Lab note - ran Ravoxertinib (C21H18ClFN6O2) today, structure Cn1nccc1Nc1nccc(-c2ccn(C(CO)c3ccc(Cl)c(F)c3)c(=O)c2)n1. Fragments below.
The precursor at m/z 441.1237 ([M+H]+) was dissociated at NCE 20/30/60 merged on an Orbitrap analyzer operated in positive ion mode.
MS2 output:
ions = {441.123: 42, 269.115: 1000, 242.104: 22, 226.085: 71, 225.077: 41, 201.077: 84, 189.077: 28, 173.016: 198, 155.006: 145, 153.010: 54, 137.040: 38, 125.015: 186, 120.037: 38, 109.045: 140}
